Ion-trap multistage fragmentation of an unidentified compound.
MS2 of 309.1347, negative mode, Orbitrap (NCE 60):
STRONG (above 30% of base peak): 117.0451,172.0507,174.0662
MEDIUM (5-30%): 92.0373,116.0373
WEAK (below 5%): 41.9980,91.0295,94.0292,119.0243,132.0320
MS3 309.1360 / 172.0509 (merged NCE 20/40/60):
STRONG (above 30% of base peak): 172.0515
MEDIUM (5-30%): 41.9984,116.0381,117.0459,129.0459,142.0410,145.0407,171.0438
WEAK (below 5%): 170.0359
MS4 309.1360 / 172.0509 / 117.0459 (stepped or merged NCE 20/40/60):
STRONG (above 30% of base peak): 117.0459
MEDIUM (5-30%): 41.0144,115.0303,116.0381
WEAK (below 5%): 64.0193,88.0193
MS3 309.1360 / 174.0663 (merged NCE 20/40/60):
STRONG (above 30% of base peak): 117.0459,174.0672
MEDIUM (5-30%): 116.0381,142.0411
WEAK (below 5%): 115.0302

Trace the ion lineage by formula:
C17H17N4O2-, minus C8H11NO gives C9H6N3O-, minus C2HNO gives C7H5N2-
C17H17N4O2-, minus C8H9NO gives C9H8N3O-
adduct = [M-H]-
formula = C17H18N4O2
smiles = CCOc1ncccc1CN(C)C(=O)c1ccc2nc[nH]c2c1
name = N-[(2-ETHOXYPYRIDIN-3-YL)METHYL]-N-METHYL-1H-1,3-BENZODIAZOLE-5-CARBOXAMIDE
